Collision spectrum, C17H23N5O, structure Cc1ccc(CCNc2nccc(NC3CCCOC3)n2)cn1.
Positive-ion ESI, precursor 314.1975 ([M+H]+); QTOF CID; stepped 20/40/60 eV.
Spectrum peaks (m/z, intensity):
Peak m/z = 77.039 92.050 111.067 120.081 195.125 314.198
Relative = 6 4 12 100 29 88
